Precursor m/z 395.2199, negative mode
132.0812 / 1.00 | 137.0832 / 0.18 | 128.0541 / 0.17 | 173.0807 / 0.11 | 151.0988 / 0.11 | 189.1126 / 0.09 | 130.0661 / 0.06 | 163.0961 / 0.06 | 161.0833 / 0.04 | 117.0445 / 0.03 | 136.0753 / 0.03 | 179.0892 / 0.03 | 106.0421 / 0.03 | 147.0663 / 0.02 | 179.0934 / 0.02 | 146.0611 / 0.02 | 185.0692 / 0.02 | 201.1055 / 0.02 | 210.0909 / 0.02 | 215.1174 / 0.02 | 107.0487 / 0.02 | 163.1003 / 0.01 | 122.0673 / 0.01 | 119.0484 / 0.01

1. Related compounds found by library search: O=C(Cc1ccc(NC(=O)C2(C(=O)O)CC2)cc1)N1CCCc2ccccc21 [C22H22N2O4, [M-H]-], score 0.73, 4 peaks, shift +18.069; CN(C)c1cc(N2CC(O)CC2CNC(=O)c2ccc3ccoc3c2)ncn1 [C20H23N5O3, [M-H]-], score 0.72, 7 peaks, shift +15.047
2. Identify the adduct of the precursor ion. [M-H]-
3. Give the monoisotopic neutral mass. 396.2274
4. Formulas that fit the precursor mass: C21H28N6O2 (-0.5 ppm), C21H33FN2O2S (+6.3 ppm), C20H35F3O2S (-9.6 ppm); 56 CHNOPSFCl formulas within 10 ppm
5. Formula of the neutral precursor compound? C21H28N6O2
6. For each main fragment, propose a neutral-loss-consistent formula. 189.1126 C10H13N4-; 161.0833 C8H9N4-; 151.0988 C7H11N4-; 137.0832 C6H9N4-; 132.0812 C9H10N-; 130.0661 C9H8N-; 117.0445 C7H5N2-
7. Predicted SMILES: CN(C)c1cc(N2CC(O)CC2CNC(=O)c2cncc3c2CCCC3)ncn1
8. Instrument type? Bruker timsTOF Pro 2
9. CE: 60 eV
10. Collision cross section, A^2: 200.1
